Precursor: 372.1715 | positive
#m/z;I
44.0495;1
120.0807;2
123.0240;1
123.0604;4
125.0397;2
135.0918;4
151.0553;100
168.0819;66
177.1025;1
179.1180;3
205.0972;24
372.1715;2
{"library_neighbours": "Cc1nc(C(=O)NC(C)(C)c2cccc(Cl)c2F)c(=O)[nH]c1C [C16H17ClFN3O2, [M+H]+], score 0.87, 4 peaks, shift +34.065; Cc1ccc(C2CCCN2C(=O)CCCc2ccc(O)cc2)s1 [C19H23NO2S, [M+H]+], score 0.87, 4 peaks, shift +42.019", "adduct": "[M+H]+", "candidate_formulas": "C20H22FN3O3 (-0.8 ppm), C8H22F5N9S (+0.9 ppm), C12H24ClF2N7O2 (-1.6 ppm), C16H31Cl2NO4 (+3.3 ppm), C15H31ClNO5P (+3.7 ppm); 35 CHNOPSFCl formulas within 5 ppm", "formula": "C20H22FN3O3", "fragments": "205.0972 C11H13N2O2+, 168.0819 C9H11FNO+, 151.0553 C9H8FO+, 135.0918 C8H11N2+, 123.0604 C8H8F+", "smiles": "CC(=O)Nc1c(C)cc(NC(=O)NC2COc3ccc(F)cc3C2)cc1C", "instrument": "Orbitrap ID-X", "collision_energy": "NCE 30"}
